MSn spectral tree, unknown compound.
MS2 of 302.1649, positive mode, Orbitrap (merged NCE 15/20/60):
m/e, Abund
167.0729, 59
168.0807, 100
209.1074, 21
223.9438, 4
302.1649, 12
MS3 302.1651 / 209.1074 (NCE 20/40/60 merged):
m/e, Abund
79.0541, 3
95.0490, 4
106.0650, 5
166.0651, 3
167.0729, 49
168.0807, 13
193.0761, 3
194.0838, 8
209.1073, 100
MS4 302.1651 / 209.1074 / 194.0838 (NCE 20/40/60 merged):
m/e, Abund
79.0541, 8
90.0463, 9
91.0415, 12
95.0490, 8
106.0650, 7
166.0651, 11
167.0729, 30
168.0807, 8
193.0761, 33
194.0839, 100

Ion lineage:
C20H20N3+, minus C6H7N gives C14H13N2+, minus CH3 gives C13H10N2+
adduct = [M+H]+
formula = C20H19N3
smiles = CC(=NN(c1ccccc1)c1ccccc1)c1ccc(N)cc1
